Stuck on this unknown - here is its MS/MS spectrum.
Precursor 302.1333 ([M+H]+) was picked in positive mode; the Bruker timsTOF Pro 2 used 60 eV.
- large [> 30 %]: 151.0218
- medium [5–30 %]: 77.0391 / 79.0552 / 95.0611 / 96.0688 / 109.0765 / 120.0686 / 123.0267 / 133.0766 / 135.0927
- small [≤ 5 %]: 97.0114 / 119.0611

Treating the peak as [M+H]+ leaves a neutral of 302.1333 - 1.0073 = 301.1260 Da.
Mass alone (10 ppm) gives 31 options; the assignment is C16H19N3OS, error +3.8 ppm, RDBE 9.
My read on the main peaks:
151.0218 C8H7OS+, loss of C8H13N3
135.0927 C8H11N2+, loss of C8H9NOS
133.0766 C8H9N2+, loss of C8H11NOS
123.0267 C7H7S+, loss of C9H13N3O
120.0686 C7H8N2+, loss of C9H12NOS
96.0688 C5H8N2+, loss of C11H12NOS
95.0611 C5H7N2+, loss of C11H13NOS
Compound: N-{2-methyl-5H,6H,7H,8H-imidazo[1,2-a]pyridin-6-yl}-4H,5H,6H-cyclopenta[b]thiophene-2-carboxamide. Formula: C16H19N3OS. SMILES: Cc1cn2c(n1)CCC(NC(=O)c1cc3c(s1)CCC3)C2.
